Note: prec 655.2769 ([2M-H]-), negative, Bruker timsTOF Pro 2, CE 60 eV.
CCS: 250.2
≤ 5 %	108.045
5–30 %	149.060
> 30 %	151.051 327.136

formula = C18H20N2O4
fragments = 327.136 C18H19N2O4-, 151.051 C7H7N2O2-, 149.060 C9H9O2-
smiles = CC(NC(=O)c1ccn(C)c(=O)c1)C(Cc1ccccc1)C(=O)O
